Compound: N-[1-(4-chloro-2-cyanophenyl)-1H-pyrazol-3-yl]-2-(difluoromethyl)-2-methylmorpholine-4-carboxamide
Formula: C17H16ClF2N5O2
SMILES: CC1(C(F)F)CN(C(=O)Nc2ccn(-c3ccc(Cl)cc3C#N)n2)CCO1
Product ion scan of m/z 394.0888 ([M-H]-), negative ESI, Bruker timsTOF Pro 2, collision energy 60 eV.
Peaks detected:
Intense (>30%): m/z 200.001 [C10H3ClN3-] / 164.025 [C10H2N3-] / 151.006 / 110.060 [C6H8NO-] / 93.015 / 83.049 [C5H7O-]
Moderate (5-30%): m/z 191.996 / 175.008 / 166.015 / 136.019 / 135.997 / 108.020 [C4H2N3O-] / 92.051 [C6H6N-] / 82.029 [C4H4NO-] / 80.049 [C5H6N-]
Faint (<5%): m/z 176.002 / 171.996 / 115.028 / 81.033 [C5H5O-]
Ion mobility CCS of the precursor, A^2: 206.7
